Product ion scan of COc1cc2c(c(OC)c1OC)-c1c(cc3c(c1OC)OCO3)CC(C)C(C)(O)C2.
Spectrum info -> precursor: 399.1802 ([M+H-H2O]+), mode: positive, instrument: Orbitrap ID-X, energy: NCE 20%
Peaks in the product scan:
[399.1795, 100]
[369.1688, 50]
[368.1609, 46]
[330.1093, 27]
[357.1326, 16]
[337.1430, 15]
[343.1170, 13]
[331.1171, 6]
[341.1744, 6]
[384.1561, 5]
[338.1505, 5]
[329.1018, 4]
[326.1144, 4]
[316.0934, 3]
[312.0994, 2]
